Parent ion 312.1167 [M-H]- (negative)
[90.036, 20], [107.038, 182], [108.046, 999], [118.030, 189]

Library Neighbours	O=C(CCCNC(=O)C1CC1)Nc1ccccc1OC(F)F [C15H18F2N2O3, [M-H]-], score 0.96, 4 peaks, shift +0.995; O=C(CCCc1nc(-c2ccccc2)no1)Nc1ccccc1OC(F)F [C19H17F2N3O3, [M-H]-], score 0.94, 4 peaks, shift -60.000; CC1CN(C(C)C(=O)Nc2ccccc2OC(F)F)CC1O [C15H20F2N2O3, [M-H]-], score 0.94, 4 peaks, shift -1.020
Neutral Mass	313.1238
Formula	C14H17F2N3O3
Fragments	118.030 C7H4NO-, 108.046 C6H6NO-, 107.038 C6H5NO-
Smiles	CC(C(=O)Nc1ccc(OC(F)F)cc1)N1CCNC(=O)C1
Instrument	Bruker timsTOF Pro 2
Collision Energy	60 eV
Ccs	168.3
